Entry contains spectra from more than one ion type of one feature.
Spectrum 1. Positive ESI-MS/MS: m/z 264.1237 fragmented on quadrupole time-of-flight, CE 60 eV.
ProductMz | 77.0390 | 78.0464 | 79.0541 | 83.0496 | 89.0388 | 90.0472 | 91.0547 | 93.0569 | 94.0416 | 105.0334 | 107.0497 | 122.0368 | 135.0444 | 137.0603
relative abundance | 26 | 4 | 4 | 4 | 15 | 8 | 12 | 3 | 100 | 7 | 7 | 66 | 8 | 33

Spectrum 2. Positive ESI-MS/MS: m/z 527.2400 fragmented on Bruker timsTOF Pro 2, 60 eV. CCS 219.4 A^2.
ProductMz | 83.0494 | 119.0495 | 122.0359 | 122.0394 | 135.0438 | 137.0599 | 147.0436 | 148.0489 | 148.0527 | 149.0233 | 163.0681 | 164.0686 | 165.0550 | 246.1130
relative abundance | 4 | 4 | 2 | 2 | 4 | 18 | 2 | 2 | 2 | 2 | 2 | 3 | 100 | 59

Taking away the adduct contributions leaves 263.1164 from 264.1237 as [M+H]+, 263.1164 from 527.2400 as [2M+H]+.
Which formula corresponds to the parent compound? C14H17NO4. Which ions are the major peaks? from the [M+H]+ precursor, 137.0603 C8H9O2+, 122.0368 C7H6O2+, 94.0416 C6H6O+, 89.0388 C7H5+, 77.0390 C6H5+. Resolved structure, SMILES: COc1cc(CNC(=O)C2CC2C)ccc1C(=O)O.
